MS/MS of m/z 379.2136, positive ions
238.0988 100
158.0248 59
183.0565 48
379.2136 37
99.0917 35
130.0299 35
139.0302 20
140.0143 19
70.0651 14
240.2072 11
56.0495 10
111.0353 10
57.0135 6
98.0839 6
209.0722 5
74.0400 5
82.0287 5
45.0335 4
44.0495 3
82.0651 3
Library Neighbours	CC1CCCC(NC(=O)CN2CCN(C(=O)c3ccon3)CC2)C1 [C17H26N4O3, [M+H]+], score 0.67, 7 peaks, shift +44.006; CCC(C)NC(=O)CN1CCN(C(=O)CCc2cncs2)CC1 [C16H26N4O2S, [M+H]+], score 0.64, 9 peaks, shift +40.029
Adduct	[M+H]+
Formula	C19H27FN4O3
Smiles	CC1CCC(NC(=O)CN2CCN(C(=O)c3cc(F)c[nH]c3=O)CC2)CC1
Instrument	Orbitrap ID-X, MSn scans merged into one pseudo-MS2
Collision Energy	stepped or merged NCE 20/30/40/60
